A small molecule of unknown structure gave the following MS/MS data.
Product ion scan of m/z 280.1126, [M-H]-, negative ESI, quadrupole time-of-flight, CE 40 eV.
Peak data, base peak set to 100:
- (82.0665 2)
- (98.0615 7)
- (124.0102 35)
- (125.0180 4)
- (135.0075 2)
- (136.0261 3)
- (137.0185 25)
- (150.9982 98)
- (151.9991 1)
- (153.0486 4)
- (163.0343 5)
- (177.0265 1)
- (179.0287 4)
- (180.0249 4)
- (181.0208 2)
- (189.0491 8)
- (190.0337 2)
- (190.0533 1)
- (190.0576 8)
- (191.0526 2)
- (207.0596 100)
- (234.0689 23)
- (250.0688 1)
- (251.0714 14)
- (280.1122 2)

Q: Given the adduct [M-H]-, what is the neutral mass? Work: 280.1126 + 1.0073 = 281.1199 Da.
Q: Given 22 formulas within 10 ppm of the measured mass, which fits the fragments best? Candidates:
C13H19N3O2S +0.3 ppm, 98%
C12H21ClFNO3 +1.7 ppm, 94%
C11H21FNO4P +2.3 ppm, 96%
C8H20ClN7S +3.3 ppm, 84%
Going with C13H19N3O2S here - most fragments fit it, +0.3 ppm off, RDBE 6.
Taking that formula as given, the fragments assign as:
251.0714 C11H13N3O2S-, loss of C2H5
234.0689 C11H12N3OS-, loss of C2H6O
207.0596 C10H11N2OS-, loss of C3H7NO
179.0287 C8H7N2OS-, loss of C5H11NO
163.0343 C8H7N2S-, loss of C5H11NO2
150.9982 C6H3N2OS-, loss of C7H15NO
137.0185 C6H5N2S-, loss of C7H13NO2
124.0102 C5H4N2S-, loss of C8H14NO2
98.0615 C5H8NO-, loss of C8H10N2OS
Everything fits CCSc1ccc(NC(=O)N2CCCC(O)C2)cn1, a C13H19N3O2S molecule.
